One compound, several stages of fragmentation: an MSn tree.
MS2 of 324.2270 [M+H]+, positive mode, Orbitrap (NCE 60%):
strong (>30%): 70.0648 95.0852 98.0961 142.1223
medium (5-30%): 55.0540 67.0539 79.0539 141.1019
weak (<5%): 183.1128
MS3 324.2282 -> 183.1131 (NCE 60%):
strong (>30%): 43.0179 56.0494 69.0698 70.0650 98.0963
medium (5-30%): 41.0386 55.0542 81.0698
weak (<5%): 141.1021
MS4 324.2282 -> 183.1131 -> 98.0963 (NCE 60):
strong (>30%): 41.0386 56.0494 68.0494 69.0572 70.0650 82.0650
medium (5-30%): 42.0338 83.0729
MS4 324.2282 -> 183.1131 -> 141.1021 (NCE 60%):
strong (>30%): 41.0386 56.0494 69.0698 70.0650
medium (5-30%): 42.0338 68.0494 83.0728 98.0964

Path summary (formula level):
C17H30N3O3+ -(C8H15NO)-> C9H15N2O2+ -(C3H3NO2)-> C6H12N+
C17H30N3O3+ -(C8H15NO)-> C9H15N2O2+ -(C2H2O)-> C7H13N2O+
1. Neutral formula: C17H29N3O3
2. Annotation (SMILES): CC(=O)N1CCC(NC(=O)N2CCC(C3CCOC3)C2)C(C)C1
